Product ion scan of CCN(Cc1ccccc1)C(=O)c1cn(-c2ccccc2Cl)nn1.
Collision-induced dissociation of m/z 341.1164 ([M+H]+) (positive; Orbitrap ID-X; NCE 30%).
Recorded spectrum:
91.0538 100 C7H7+
145.0882 2 C10H11N+
180.0208 5
180.0572 6
242.0728 2
256.0523 29
295.1000 6
341.1156 4 C18H18ClN4O+
